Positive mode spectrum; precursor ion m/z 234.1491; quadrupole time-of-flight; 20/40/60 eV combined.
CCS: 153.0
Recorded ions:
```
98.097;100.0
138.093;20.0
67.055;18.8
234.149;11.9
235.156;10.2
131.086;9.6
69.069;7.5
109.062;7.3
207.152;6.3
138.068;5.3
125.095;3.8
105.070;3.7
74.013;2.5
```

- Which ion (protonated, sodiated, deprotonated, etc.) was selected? [M+H-CH3OH]+
- Formulas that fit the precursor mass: C15H23NO3 (+0.9 ppm), C8H23N7OS (-1.7 ppm), C13H25F2NS (+1.7 ppm), C9H24N5O2P (+4.8 ppm); 8 CHNOPSFCl formulas within 10 ppm
- Candidate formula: C15H23NO3
- SMILES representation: COC(=O)CN(C(=O)CC1C=CCC1)C1CCCC1
